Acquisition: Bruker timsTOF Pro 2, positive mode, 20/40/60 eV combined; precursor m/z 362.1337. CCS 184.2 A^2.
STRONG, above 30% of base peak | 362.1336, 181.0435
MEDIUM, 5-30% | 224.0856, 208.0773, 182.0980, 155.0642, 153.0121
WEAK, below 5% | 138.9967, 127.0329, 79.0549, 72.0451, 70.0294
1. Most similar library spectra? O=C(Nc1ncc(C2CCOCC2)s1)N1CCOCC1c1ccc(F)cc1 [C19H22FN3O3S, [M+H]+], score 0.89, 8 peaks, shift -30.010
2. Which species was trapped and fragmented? [M+H]+
3. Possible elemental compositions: C18H20FN3O2S (+1.1 ppm), C15H21F2N3O3S (-2.1 ppm), C18H15N7O2 (-6.4 ppm); 87 CHNOPSFCl formulas within 10 ppm
4. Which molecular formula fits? C18H20FN3O2S
5. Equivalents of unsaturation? 10
6. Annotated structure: O=C(Nc1nc2c(s1)CCCC2)N1CCOCC1c1ccc(F)cc1
